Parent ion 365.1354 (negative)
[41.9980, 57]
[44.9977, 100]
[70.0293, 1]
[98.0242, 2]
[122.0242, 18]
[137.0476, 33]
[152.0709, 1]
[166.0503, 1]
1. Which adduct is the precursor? [M+HCOO]-
2. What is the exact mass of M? 320.1372
3. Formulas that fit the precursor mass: C16H20N2O5 (-0.1 ppm), C15H26FO2PS (-1.0 ppm), C11H23F3N2O3S (-3.0 ppm); 23 CHNOPSFCl formulas within 5 ppm
4. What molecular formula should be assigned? C16H20N2O5
5. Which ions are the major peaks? 137.0476 C7H7NO2-; 122.0242 C6H4NO2-; 41.9980 CNO-
6. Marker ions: 41.9980 = cyanate
7. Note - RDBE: 8
8. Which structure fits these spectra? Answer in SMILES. COc1cccc(NC(=O)NCC(C)(O)c2ccco2)c1OC
9. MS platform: Orbitrap ID-X
10. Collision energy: 60% (normalized)
